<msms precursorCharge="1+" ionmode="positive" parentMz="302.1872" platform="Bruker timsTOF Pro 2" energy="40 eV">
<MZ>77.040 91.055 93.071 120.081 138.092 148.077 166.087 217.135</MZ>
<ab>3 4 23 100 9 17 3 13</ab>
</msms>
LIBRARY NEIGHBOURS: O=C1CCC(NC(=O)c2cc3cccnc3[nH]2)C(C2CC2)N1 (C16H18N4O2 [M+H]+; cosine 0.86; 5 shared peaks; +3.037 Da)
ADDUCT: [M+H]+
FORMULA: C17H23N3O2
SMILES: CC(C)c1cccc(C(=O)N2CCCC2C(=O)NC2CC2)n1
